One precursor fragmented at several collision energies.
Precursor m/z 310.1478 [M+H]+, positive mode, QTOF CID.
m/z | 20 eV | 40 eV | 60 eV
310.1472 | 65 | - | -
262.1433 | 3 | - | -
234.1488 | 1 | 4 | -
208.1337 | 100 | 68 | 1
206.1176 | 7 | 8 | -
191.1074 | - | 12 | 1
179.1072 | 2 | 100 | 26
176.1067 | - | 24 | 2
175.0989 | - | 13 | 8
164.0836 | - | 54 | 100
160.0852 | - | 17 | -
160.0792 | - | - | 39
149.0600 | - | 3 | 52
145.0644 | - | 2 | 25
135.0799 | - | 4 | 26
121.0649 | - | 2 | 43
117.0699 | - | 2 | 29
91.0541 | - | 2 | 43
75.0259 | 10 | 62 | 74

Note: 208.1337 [C12H18NO2+] is the top peak at low CE, replaced by 164.0836 [C10H12O2+] once the energy is high.
Identify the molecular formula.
C16H23NO3S
Candidate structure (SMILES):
COc1cc2c(cc1OC)CCN(C(=O)C(C)SC)CC2
